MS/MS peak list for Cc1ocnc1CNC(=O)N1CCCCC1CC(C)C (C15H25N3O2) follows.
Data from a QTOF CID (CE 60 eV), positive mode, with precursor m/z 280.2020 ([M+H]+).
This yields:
98.061 100 C5H8NO+
84.081 60 C5H10N+
112.077 44 C6H10NO+
96.045 38 C5H6NO+
98.097 36 C6H12N+
81.070 36 C6H9+
112.113 31 C7H14N+
84.045 26 C4H6NO+
140.144 23 C9H18N+
126.129 22 C8H16N+
79.054 20 C6H7+
83.086 16 C6H11+
96.081 16 C6H10N+
70.066 14 C4H8N+
126.093 12 C7H12NO+
82.065 11 C5H8N+
91.054 11
100.076 10 C5H10NO+
120.082 10 C8H10N+
83.073 8 C5H9N+
